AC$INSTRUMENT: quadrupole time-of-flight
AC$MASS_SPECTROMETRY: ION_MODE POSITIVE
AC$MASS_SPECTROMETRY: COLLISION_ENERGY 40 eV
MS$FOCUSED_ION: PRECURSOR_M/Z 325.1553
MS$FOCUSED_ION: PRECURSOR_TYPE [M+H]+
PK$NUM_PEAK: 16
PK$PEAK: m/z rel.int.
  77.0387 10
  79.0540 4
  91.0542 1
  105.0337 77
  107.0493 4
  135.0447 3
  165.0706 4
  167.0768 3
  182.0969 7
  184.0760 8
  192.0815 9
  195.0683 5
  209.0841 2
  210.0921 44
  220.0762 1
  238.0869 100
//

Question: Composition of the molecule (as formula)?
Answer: C19H20N2O3
Question: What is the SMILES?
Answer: COC1CN(C(=O)c2ccc(C)c(NC(=O)c3ccccc3)c2)C1
